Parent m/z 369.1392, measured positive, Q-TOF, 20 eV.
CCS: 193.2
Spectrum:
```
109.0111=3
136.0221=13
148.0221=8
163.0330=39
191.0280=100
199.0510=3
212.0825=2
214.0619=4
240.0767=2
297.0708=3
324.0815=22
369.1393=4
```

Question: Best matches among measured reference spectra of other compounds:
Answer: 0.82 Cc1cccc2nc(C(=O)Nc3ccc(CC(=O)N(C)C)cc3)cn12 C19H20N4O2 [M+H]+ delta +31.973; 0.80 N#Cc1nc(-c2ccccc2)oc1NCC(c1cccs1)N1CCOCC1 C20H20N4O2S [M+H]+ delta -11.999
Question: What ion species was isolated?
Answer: [M+H]+
Question: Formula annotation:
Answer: C19H20N4O2S
Question: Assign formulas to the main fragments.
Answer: 324.0815 C17H14N3O2S+; 214.0619 C11H8N3O2+; 136.0221 C7H6NS+
Question: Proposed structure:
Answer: COc1ccc(-c2nc(C#N)c(NCC(c3cccs3)N(C)C)o2)cc1
